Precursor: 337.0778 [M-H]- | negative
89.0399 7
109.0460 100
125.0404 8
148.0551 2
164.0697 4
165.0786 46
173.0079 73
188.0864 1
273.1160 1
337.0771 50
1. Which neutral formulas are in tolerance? C14H15FN4O3S (+0.6 ppm), C21H16ClFO (-6.8 ppm), C12H20ClF4O2P (+7.5 ppm), C9H13ClF2N8O2 (+9.7 ppm); 99 CHNOPSFCl formulas within 10 ppm
2. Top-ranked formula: C14H15FN4O3S
3. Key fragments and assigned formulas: 173.0079 C7H6FO2S-, 165.0786 C7H9N4O-, 109.0460 C7H6F-
4. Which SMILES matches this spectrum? c1cc(S(=O)(=O)Nc2cc3n(n2)CCN(C)C3=O)cc(F)c1C
5. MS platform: Bruker timsTOF Pro 2
6. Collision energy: 40 eV
7. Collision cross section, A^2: 246.1
